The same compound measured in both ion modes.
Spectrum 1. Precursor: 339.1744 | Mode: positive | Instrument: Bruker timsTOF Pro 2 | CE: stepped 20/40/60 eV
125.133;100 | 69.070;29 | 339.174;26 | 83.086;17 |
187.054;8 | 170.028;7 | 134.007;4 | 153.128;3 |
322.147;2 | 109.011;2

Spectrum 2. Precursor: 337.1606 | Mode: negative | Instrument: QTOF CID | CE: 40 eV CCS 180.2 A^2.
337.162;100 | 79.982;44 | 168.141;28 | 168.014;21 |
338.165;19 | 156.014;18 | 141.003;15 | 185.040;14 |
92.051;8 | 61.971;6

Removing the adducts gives 338.1671 from 339.1744 as [M+H]+, 338.1679 from 337.1606 as [M-H]-.
{"formula": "C17H26N2O3S", "fragments": "from the [M-H]- precursor, 168.141 C10H18NO-, 168.014 C7H6NO2S-, 156.014 C6H6NO2S-, 141.003 C6H5O2S-, 79.982 H2NO2S-", "smiles": "c1(CNC(=O)C2(C)CCC(C)C2(C)C)ccccc1S(N)(=O)=O"}
